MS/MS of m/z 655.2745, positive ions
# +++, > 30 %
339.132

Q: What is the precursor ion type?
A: [2M+Na]+
Q: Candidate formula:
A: C17H20N2O4
Q: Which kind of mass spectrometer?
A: Bruker timsTOF Pro 2
Q: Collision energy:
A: 60 eV
Q: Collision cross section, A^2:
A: 236.3
